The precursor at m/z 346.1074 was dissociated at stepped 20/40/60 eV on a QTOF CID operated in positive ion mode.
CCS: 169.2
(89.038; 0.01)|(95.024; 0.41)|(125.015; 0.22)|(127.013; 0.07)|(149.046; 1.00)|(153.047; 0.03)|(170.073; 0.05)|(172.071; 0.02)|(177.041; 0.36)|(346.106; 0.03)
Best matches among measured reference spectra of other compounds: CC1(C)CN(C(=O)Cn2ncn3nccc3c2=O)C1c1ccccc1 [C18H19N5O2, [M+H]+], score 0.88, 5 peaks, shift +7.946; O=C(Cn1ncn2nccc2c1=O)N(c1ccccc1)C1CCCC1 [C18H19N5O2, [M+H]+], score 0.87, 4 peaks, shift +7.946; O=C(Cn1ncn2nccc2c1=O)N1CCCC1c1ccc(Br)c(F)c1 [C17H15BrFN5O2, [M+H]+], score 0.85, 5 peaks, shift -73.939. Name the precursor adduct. [M+H]+. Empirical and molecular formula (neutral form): C16H16ClN5O2. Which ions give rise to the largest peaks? 177.041 C7H5N4O2+, 149.046 C6H5N4O+, 125.015 C7H6Cl+. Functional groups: amide; benzene ring; pyrazole; aryl chloride. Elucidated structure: c1cnn2cnn(CC(=O)NC(C)Cc3cccc(Cl)c3)c(=O)c12.
